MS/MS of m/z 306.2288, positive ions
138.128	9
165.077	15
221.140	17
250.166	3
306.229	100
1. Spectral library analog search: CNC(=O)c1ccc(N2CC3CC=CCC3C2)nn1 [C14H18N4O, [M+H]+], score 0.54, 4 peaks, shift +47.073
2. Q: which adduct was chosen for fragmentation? [M+H]+
3. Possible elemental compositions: C16H27N5O (-0.1 ppm), C13H28FN5O2 (-3.9 ppm), C15H31NO5 (+4.3 ppm); 4 CHNOPSFCl formulas within 5 ppm
4. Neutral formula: C16H27N5O
5. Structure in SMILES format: CC(C)(C)n1cnc(C(=O)NC2CC(N3CCCCC3)C2)n1
6. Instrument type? Orbitrap ID-X
7. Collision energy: 20% (normalized)
